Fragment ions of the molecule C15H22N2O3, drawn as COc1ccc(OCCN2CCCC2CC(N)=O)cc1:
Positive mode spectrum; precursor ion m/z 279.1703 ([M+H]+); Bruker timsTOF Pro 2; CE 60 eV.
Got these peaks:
68.049:9[C4H6N+] 77.039:8[C6H5+] 82.065:25[C5H8N+] 91.054:10[C7H7+] 92.026:6[C6H4O+] 95.050:7[C6H7O+] 96.081:100[C6H10N+] 108.057:5[C7H8O+]
